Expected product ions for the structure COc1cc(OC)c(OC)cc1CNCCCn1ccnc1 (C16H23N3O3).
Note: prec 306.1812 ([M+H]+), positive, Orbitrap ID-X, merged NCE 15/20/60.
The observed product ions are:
ion 91.054: 34 "C7H7+"
ion 107.049: 24 "C7H7O+"
ion 108.057: 42 "C7H8O+"
ion 121.028: 31 "C7H5O2+"
ion 136.052: 210 "C8H8O2+"
ion 138.068: 24 "C8H10O2+"
ion 151.075: 545 "C9H11O2+"
ion 153.091: 20 "C9H13O2+"
ion 181.086: 1000 "C10H13O3+"
ion 238.144: 49 "C13H20NO3+"
ion 306.182: 203 "C16H24N3O3+"
